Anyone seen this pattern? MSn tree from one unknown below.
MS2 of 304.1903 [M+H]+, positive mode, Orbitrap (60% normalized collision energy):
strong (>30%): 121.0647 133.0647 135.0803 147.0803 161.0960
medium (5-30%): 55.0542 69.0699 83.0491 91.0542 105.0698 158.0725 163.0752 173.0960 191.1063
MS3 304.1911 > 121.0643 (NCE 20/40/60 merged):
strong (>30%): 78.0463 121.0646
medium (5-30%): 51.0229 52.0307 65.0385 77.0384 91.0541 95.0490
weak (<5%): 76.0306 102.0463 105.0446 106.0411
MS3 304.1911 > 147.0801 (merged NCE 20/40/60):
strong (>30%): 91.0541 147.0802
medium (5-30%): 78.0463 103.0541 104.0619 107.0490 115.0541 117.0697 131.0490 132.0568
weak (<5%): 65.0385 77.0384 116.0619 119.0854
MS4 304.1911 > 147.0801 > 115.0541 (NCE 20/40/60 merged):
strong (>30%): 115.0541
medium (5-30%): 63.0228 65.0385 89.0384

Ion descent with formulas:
C18H26NO3+ -(C10H17NO2)-> C8H9O+
C18H26NO3+ -(C8H15NO2)-> C10H11O+ -(CH4O)-> C9H7+
Q: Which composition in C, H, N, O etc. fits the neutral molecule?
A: C18H25NO3
Q: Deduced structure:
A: COc1ccc(C2(C(=O)N3CCCCC3)CCOCC2)cc1
